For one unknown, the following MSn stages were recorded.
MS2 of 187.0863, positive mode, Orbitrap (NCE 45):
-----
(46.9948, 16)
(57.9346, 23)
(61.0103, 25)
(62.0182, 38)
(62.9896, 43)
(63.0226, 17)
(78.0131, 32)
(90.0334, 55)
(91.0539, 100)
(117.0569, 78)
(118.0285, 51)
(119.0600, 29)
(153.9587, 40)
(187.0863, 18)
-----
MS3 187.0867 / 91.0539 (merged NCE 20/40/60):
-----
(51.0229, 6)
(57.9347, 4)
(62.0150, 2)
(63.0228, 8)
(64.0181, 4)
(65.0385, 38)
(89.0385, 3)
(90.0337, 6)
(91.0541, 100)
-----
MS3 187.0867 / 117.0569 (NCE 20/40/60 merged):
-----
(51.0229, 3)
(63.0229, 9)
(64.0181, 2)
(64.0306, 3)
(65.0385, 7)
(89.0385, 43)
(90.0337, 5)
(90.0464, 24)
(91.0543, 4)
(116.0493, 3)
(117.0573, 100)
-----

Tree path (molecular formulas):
C11H11N2O+, minus C3H4NO gives C8H7N+
adduct: [M+H-H2O]+
formula: C11H12N2O2
smiles: CC1=NN(c2ccc(C(=O)O)cc2)CC1
name: 4-(3-methyl-4,5-dihydro-1H-pyrazol-1-yl)benzoic acid
